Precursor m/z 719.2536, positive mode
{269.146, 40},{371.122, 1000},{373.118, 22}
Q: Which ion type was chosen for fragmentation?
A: [2M+Na]+
Q: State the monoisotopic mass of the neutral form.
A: 348.1319
Q: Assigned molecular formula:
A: C15H22F2N2O3S
Q: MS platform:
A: Bruker timsTOF Pro 2
Q: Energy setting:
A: 40 eV
Q: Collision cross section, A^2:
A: 247.4
